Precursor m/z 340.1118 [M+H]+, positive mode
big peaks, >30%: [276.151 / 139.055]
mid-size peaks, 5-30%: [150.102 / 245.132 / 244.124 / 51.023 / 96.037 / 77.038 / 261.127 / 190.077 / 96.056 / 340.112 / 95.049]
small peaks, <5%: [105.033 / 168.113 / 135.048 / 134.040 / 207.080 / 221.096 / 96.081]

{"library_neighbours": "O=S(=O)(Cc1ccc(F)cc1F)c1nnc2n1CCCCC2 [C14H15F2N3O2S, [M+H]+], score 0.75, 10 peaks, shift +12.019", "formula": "C15H18FN3O3S", "precursor_ion": "C15H19FN3O3S+", "fragments": "139.055 C8H8FO+; 105.033 C7H5O+; 96.056 C4H6N3+; 96.037 C6H5F+; 77.038 C6H5+", "diagnostic_ions": "77.038 = phenyl", "rdbe": "8", "smiles": "COc1ccc(CS(=O)(=O)c2nnc3n2CCCCC3)cc1F", "instrument": "Orbitrap ID-X, MSn scans merged into one pseudo-MS2", "collision_energy": "merged NCE 15/20/40/60"}
